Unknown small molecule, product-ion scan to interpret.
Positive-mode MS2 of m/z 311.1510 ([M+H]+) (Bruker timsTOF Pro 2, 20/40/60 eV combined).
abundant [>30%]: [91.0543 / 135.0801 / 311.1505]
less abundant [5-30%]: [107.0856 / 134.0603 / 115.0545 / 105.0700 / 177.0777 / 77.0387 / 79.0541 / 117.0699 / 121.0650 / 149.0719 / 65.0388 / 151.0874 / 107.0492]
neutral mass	310.1430
precursor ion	C17H19N4O2+
fragments	177.0777 C8H9N4O+, 135.0801 C9H11O+, 115.0545 C9H7+, 107.0856 C8H11+, 105.0700 C8H9+, 91.0543 C7H7+, 79.0541 C6H7+, 77.0387 C6H5+
diagnostic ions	77.0387 = phenyl
formula	C17H18N4O2
rdbe	11
groups	methoxy, benzene ring
name	5-(3-methoxyphenyl)-2-[2-(4-methylphenoxy)ethyl]-2H-1,2,3,4-tetrazole
smiles	COc1cccc(-c2nnn(CCOc3ccc(C)cc3)n2)c1
